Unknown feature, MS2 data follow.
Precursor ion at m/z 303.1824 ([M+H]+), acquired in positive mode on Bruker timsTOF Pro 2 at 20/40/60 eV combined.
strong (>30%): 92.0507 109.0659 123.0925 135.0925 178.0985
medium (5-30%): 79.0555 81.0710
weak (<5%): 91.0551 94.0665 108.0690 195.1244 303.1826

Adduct [M+H]+ -> M = 303.1824 - 1.0073 = 302.1751 Da
The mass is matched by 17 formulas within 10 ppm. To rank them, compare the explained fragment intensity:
C9H19FN10O +7.9 ppm, 88%
C16H22N4O2 +2.8 ppm, 85%
C14H27N2O3P -2.7 ppm, 83%
Equal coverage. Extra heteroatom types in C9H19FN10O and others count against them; C16H22N4O2 stands (+2.8 ppm, RDBE 8).
Fragments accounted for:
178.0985 C9H12N3O+, loss of C7H11NO
135.0925 C8H11N2+, loss of C8H12N2O2
123.0925 C7H11N2+, loss of C9H12N2O2
109.0659 C7H9O+, loss of C9H14N4O
92.0507 C6H6N+, loss of C10H17N3O2
91.0551 C7H7+, loss of C9H16N4O2
81.0710 C6H9+, loss of C10H14N4O2
79.0555 C6H7+, loss of C10H16N4O2
Suggested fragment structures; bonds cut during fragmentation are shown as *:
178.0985 *C(=O)NCc1cccnc1N(C)C
135.0925 *Cc1cccnc1N(C)C
123.0925 *c1cccnc1N(C)C
109.0659 *C(C)c1ccc(C)o1
So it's Cc1ccc(C(C)NC(=O)NCc2cccnc2N(C)C)o1, which fits C16H22N4O2.
Some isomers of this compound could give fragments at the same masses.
